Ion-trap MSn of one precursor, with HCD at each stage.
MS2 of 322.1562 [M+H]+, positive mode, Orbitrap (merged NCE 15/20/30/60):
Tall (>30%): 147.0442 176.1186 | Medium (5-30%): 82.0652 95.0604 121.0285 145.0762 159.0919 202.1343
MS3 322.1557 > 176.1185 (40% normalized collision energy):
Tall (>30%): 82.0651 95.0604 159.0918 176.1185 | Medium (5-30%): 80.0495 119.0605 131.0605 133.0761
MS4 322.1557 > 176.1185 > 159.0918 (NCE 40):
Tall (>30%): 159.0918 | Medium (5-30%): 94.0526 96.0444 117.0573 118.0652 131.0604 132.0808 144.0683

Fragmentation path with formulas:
C19H20N3O2+ -(C9H6O2)-> C10H14N3+ -(H3N)-> C10H11N2+
formula: C19H19N3O2
smiles: O=C(C=CN1CC2CC1CN2c1ccccn1)c1ccccc1O
